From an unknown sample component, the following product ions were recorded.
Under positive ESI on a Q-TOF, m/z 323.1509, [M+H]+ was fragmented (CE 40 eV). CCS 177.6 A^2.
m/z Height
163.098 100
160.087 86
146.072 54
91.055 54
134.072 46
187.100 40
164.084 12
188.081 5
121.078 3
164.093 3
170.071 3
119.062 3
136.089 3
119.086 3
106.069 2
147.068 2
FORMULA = C18H18N4O2
GROUPS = amide, aniline nitrogen, benzene ring
SMILES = CC(=O)Nc1cccc(NCc2noc(Cc3ccccc3)n2)c1
